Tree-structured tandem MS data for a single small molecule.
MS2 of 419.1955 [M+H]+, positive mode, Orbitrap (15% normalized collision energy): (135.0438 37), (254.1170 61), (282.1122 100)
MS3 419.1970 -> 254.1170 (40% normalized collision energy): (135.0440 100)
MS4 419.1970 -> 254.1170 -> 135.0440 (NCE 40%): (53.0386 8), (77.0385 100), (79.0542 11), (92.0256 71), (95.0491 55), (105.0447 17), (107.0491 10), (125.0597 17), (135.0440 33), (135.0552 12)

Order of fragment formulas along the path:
C25H27N2O4+ -(C9H11NO2)-> C16H16NO2+ -(C8H9N)-> C8H7O2+
What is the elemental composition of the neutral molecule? C25H26N2O4
Molecular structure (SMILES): CCOc1ccc(NC(=O)C(Cc2ccccc2)NC(=O)c2ccc(OC)cc2)cc1
